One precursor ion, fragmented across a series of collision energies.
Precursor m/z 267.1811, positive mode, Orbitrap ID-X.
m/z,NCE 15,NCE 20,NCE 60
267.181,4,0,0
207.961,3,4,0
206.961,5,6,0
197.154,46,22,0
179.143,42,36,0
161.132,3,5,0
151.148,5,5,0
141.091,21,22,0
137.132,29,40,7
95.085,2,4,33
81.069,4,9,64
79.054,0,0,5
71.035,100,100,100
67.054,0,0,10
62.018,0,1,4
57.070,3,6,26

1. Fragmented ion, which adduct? [M+H]+
2. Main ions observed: 197.154 C12H21O2+; 179.143 C12H19O+; 141.091 C8H13O2+; 137.132 C10H17+; 95.085 C7H11+; 81.069 C6H9+; 71.035 CH3N4+; 57.070 C4H9+
3. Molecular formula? C13H22N4O2
4. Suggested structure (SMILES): CC(C)(C)C1CCC(CC(=O)O)(n2cnnn2)CC1
